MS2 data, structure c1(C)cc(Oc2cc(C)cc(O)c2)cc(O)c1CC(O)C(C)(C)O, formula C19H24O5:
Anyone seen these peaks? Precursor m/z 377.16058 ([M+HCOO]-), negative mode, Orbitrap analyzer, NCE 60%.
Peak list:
TALL, > 30 %: [123.04487 [C7H7O2-], 243.10158 [C15H15O3-], 137.06055 [C8H9O2-], 122.03705 [C7H6O2-]]
MEDIUM, 5–30 %: [44.99784, 201.09149 [C13H13O2-], 79.05501 [C6H7-]]
SHORT, ≤ 5 %: [105.03425 [C7H5O-], 147.04488 [C9H7O2-], 87.04481 [C4H7O2-], 81.03429 [C5H5O-], 161.06050 [C10H9O2-], 135.04498 [C8H7O2-], 186.06828 [C12H10O2-], 199.11214 [C14H15O-], 184.08890 [C13H12O-]]
